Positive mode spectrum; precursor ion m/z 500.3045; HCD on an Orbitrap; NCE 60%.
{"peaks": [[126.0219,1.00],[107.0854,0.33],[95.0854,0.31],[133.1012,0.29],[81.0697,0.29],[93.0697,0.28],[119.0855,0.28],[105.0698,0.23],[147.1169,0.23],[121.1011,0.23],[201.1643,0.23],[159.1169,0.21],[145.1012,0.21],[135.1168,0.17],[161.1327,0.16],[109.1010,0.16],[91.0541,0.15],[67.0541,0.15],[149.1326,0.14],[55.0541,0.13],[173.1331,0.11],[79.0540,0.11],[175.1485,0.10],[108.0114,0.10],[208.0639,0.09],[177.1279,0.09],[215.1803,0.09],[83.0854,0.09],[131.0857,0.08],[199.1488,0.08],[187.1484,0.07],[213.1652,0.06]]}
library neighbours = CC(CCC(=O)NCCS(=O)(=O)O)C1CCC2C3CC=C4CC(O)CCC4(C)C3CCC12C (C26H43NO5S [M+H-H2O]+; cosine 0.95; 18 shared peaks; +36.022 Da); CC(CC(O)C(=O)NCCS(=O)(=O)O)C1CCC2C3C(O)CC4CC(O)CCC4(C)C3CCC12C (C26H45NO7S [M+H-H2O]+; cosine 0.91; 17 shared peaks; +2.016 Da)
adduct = [M+H]+
formula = C26H45NO6S
class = Lipids and lipid-like molecules > Steroids and steroid derivatives > Bile acids, alcohols and derivatives
np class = Terpenoids; Steroids
groups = amide, alcohol, sulfonic acid, steroid-type tetracycle
smiles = CC(CCC(=O)NCCS(=O)(=O)O)C1CCC2C3C(O)CC4CC(O)CCC4(C)C3CCC12C
main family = Hominidae
